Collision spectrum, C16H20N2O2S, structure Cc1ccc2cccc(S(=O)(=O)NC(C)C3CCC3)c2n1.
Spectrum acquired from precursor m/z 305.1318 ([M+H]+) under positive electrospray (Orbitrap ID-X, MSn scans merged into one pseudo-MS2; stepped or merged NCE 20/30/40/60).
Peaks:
55.0541 30
63.0229 14
89.0385 16
115.0542 100
142.0651 81
206.0270 72
223.0537 71
305.1323 28
